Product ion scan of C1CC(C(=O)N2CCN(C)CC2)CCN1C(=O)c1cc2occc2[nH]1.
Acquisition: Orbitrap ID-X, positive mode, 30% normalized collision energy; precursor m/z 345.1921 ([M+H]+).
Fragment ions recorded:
[101.107] 34
[112.075] 11
[127.086] 6
[134.023] 8
[195.149] 3
[212.175] 100
[238.155] 43
